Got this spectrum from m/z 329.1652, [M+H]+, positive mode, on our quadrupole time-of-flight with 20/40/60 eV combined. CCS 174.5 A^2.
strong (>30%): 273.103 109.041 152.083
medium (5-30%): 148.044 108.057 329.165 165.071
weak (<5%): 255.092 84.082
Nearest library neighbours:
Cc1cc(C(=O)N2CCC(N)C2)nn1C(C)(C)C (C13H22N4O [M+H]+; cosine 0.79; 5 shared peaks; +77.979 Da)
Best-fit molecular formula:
C14H24N4O3S
Which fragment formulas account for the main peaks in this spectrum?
273.103 C10H17N4O3S+, 152.083 C7H10N3O+, 148.044 C5H10NO2S+, 109.041 C5H5N2O+, 108.057 C5H6N3+
SMILES:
Cc1cc(C(=O)NCCN2CCCS2(=O)=O)nn1C(C)(C)C
Compound:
1-tert-butyl-N-[2-(1,1-dioxo-1lambda6,2-thiazolidin-2-yl)ethyl]-5-methyl-1H-pyrazole-3-carboxamide
